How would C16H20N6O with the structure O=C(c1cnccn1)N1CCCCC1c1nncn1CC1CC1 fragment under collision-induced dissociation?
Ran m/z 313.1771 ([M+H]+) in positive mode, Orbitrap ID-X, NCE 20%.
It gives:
(55.054 8) <C4H7+>
(84.081 11) <C5H10N+>
(124.087 13) <C6H10N3+>
(125.034 2)
(136.087 4) <C7H10N3+>
(190.097 37) <C10H12N3O+>
(190.133 3) <C11H16N3+>
(230.104 45)
(259.130 72) <C12H15N6O+>
(313.177 100) <C16H21N6O+>
